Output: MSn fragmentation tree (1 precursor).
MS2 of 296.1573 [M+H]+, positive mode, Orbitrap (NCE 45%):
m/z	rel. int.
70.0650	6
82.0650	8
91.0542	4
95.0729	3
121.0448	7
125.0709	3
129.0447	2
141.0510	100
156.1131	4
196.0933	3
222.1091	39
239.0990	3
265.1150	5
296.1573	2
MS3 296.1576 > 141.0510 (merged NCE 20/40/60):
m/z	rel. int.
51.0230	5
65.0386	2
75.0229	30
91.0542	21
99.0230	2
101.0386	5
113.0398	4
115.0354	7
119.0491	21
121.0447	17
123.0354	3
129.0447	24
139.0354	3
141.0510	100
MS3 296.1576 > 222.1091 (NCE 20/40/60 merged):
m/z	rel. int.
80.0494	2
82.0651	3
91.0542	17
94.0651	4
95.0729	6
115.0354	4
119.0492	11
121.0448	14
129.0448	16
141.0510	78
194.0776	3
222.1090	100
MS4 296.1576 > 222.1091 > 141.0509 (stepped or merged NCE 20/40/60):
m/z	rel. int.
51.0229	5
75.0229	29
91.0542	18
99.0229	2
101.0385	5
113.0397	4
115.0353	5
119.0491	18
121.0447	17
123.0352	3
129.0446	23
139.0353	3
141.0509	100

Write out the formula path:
C15H20F2N3O+ -(C7H13N3O)-> C8H7F2+
C15H20F2N3O+ -(C2H6N2O)-> C13H14F2N+ -(C5H7N)-> C8H7F2+
FORMULA	C15H19F2N3O
SMILES	c1(F)cc(CCN2CCC3C(C2)NC(=O)N3C)ccc1F
